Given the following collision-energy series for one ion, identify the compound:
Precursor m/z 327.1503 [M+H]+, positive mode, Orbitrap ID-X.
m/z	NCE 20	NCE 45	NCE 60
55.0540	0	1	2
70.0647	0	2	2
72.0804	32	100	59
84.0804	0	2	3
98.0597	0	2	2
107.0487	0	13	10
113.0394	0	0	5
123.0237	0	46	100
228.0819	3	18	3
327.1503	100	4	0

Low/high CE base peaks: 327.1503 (C19H20FN2O2+) / 123.0237 (C7H4FO+).
1. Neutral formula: C19H19FN2O2
2. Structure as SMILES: O=C(Nc1ccc(CC(=O)N2CCCC2)cc1)c1cccc(F)c1
